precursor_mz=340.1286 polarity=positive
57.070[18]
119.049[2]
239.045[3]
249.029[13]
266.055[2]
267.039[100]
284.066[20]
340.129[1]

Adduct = [M+H]+
Candidate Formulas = C16H19F2N3OS (-1.1 ppm), C19H18FN3S (+2.3 ppm), C10H19ClFN7O3 (-2.6 ppm), C18H23ClFNS (-3.1 ppm), C11H23ClN5O3P (-4.1 ppm); 31 CHNOPSFCl formulas within 5 ppm
Formula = C16H19F2N3OS
Precursor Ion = C16H20F2N3OS+
Neutral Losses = C4H8 (butene) to 284.066
Diagnostic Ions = 57.070 = butyl cation
Smiles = C(C)(C)(C)NC(=O)C1CCN(c2nc3c(F)cc(F)cc3s2)C1
Name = N-tert-butyl-1-(4,6-difluoro-1,3-benzothiazol-2-yl)pyrrolidine-3-carboxamide
Instrument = Orbitrap ID-X
Collision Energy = 45% (normalized)
